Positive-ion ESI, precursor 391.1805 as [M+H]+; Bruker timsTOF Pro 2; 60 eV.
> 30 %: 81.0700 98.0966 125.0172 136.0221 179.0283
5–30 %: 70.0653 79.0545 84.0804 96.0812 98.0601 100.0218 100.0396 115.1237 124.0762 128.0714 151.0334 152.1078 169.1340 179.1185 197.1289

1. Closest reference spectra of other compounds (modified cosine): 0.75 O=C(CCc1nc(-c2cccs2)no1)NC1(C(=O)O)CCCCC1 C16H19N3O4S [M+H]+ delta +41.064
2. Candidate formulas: C19H26N4O3S (+1.7 ppm), C15H31FO8S (+2.2 ppm), C14H32FN2O5PS (-5.5 ppm), C20H27N2O4P (+6.1 ppm); 104 CHNOPSFCl formulas within 10 ppm
3. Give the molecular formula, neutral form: C19H26N4O3S
4. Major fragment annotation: 179.0283 C8H7N2OS+, 98.0966 C6H12N+, 81.0700 C6H9+
5. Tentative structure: CCCC(=O)NCC1CCCN(C(=O)CCc2nc(-c3ccsc3)no2)C1
6. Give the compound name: N-[(1-{3-[3-(thiophen-3-yl)-1,2,4-oxadiazol-5-yl]propanoyl}piperidin-3-yl)methyl]butanamide
